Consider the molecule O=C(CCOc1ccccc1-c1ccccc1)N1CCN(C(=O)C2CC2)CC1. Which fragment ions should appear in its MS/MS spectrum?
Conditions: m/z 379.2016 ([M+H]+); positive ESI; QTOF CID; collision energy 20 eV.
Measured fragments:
87.0917,6.3% C4H11N2+;138.0917,2.5% C8H12NO+;141.1026,7.4% C7H13N2O+;155.1188,66.5% C8H15N2O+;209.1294,100.0% C11H17N2O2+;225.0918,6.2% C15H13O2+;311.1759,63.7% C19H23N2O2+;379.2024,96.5% C23H27N2O3+
Collision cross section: 194.9
